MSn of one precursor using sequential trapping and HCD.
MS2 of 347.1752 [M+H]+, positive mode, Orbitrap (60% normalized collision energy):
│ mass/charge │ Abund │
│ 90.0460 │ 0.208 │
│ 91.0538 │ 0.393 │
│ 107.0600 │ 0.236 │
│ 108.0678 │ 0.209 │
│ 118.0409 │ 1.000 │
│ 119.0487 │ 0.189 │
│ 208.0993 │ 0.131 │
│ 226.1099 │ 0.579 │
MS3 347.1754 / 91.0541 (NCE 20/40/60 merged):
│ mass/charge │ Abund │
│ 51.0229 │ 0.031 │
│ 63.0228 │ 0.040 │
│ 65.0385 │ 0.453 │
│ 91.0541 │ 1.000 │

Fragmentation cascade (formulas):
C22H23N2O2+, minus C15H16N2O2 gives C7H7+
Which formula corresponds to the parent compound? C22H22N2O2. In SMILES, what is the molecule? Cc1ccc(OCc2ccc(C(=O)NCc3cccnc3)cc2)cc1C.
